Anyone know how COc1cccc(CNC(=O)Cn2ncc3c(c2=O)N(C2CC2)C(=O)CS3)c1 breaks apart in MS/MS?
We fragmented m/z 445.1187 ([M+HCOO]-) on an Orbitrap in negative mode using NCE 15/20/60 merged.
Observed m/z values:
#mass,abundance,Ion
41.9983,0.030,CNO-
44.9978,1.000,
166.0206,0.037,C7H6N2OS-
221.0269,0.030,
236.0492,0.181,C10H10N3O2S-
399.1127,0.347,C19H19N4O4S-
